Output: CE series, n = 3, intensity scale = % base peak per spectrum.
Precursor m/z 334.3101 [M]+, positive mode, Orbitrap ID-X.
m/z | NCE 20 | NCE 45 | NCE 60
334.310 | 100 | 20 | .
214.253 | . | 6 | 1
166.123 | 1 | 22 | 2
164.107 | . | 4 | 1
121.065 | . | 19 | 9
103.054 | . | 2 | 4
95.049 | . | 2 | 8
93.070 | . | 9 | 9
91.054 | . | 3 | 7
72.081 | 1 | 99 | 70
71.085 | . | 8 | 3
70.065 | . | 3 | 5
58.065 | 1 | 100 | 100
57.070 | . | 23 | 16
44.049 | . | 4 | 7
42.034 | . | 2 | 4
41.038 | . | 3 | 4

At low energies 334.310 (C22H40NO+) dominates the spectrum; 58.065 (C3H8N+) does so at high energies.
{"fragments": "166.123 C10H16NO+, 121.065 C8H9O+, 72.081 C4H10N+, 58.065 C3H8N+, 57.070 C4H9+", "formula": "C22H40NO+", "smiles": "CCCCCCCCCCCC[N+](C)(C)CCOc1ccccc1", "name": "Domiphen"}
